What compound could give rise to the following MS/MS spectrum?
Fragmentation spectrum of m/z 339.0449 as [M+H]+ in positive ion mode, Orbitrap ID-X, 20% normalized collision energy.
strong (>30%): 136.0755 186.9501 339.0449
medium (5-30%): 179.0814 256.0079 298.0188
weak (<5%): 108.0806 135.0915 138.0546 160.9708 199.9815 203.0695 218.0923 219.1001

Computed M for [M+H]+: 339.0449 - 1.0073 = 338.0376
Elemental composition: C13H15BrN4O2, -0.6 ppm, RDBE 8.
Identify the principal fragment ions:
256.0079 C9H11BrN3O+, loss of C4H5NO
186.9501 C5H4BrN2O+, loss of C8H12N2O
179.0814 C9H11N2O2+, loss of C4H5BrN2
136.0755 C8H10NO+, loss of C5H6BrN3O
108.0806 C7H10N+, loss of C6H6BrN3O2
Here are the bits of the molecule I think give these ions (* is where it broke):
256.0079 *C1CCCN1C(=O)c1c(Br)cnn1C
186.9501 *C(=O)c1c(Br)cnn1C
179.0814 *C(=O)N1CCCC1c1cc(C)no1
136.0755 *CCCC(*)c1cc(C)no1
The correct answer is 5-[1-(4-BROMO-1-METHYL-1H-PYRAZOLE-5-CARBONYL)PYRROLIDIN-2-YL]-3-METHYL-1,2-OXAZOLE, C13H15BrN4O2, SMILES Cc1cc(C2CCCN2C(=O)c2c(Br)cnn2C)on1.
